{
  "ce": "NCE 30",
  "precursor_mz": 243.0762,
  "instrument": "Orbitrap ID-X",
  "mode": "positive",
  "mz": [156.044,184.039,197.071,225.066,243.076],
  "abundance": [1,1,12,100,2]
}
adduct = [M+H]+
candidate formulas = C13H10N2O3 (-0.9 ppm), C10H14ClF3O (+1.6 ppm), C8H13F3N2OS (-4.7 ppm); 12 CHNOPSFCl formulas within 5 ppm
formula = C13H10N2O3
fragments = 225.066 C13H9N2O2+, 197.071 C12H9N2O+
name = 3-(1-benzofuran-3-yl)-1-methyl-1H-pyrazole-4-carboxylic acid
smiles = o1cc(-c2nn(C)cc2C(=O)O)c2ccccc12
